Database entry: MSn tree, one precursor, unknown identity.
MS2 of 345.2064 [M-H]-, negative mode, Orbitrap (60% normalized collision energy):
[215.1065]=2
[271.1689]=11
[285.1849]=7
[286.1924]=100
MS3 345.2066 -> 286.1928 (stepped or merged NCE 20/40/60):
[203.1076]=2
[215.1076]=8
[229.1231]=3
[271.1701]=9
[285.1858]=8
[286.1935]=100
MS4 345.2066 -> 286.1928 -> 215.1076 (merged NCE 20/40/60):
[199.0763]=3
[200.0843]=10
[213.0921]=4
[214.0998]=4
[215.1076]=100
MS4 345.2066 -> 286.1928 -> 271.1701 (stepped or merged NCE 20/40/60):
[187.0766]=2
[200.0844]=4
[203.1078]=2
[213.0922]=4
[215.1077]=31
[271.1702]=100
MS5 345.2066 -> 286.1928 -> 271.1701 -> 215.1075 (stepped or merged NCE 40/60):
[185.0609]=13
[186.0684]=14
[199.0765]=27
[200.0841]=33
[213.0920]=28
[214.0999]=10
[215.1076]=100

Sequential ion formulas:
C21H29O4- -(C2H3O2)-> C19H26O2- -(C5H11)-> C14H15O2-
C21H29O4- -(C2H3O2)-> C19H26O2- -(CH3)-> C18H23O2- -(C4H8)-> C14H15O2-
{"formula": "C21H30O4", "name": "12-O-Methylcarnosic acid", "smiles": "COc1c(C(C)C)cc2c(c1O)C1(C(=O)O)CCCC(C)(C)C1CC2"}
